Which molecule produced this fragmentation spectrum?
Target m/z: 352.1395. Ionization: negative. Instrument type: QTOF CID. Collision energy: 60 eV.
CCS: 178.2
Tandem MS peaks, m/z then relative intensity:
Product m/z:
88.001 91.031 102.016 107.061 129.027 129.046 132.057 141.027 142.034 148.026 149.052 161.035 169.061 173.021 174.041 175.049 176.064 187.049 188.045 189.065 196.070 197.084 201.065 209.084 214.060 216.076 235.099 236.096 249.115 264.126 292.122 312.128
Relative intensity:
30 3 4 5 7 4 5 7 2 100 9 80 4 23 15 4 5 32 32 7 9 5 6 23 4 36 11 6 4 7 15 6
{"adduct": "[M-H]-", "fragments": "292.122 C16H14N5O-, 216.076 C9H9F3N3-, 188.045 C7H5F3N3-, 187.049 C8H6F3N2-, 161.035 C6H4F3N2-", "formula": "C16H18F3N5O", "rdbe": "9", "smiles": "Cc1cc(C(=O)N2CCCC(c3ncc(C(F)(F)F)[nH]3)C2)nc(C)n1", "name": "2,4-dimethyl-6-{3-[5-(trifluoromethyl)-1H-imidazol-2-yl]piperidine-1-carbonyl}pyrimidine"}
